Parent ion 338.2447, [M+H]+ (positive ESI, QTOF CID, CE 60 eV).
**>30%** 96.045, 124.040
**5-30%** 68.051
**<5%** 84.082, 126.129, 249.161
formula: C18H31N3O3
smiles: CCC1CN(C(=O)c2oc(C)nc2C)C(CC)CN1CC(C)(C)O
